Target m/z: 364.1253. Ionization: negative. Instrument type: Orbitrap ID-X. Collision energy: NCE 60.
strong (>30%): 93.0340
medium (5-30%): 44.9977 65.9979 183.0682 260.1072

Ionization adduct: [M+Cl]-
Exact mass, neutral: 329.1562
Which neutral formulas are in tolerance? C17H25ClFNO2 (+0.3 ppm), C18H23N3OS (-0.9 ppm), C12H22F3N3O4 (-1.0 ppm), C13H23F4N3S (+3.1 ppm), C11H20FN9S (+3.8 ppm); 17 CHNOPSFCl formulas within 5 ppm
Composition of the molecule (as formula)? C18H23N3OS
Determine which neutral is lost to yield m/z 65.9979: C15H23ClN2S
Proposed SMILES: O=C(NCc1ccccc1)NCC(c1ccsc1)N1CCCC1
